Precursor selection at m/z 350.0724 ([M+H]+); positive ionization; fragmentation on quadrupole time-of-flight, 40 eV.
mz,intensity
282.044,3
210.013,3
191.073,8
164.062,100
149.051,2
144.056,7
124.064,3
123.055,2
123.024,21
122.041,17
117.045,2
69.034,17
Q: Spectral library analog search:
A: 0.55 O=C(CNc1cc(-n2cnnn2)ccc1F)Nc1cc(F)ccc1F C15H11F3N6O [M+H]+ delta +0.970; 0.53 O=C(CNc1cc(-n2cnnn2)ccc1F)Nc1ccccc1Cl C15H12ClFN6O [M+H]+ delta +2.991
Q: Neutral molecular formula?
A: C14H12FN5O3S
Q: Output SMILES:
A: O=S(=O)(Cc1noc(C2CC2)n1)c1nnc(-c2ccccc2F)[nH]1
